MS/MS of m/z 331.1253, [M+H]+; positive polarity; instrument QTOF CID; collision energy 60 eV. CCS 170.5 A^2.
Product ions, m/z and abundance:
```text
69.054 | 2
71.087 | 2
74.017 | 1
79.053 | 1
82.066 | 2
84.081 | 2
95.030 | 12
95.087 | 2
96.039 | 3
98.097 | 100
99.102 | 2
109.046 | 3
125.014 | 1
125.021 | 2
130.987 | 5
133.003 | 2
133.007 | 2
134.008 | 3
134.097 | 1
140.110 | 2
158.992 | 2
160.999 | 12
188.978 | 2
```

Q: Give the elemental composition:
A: C15H23ClN2O2S
Q: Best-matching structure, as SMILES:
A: CCN(C1CCCNCC1)S(=O)(=O)c1ccc(C)cc1Cl
Q: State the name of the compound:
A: N-(azepan-4-yl)-2-chloro-N-ethyl-4-methylbenzene-1-sulfonamide
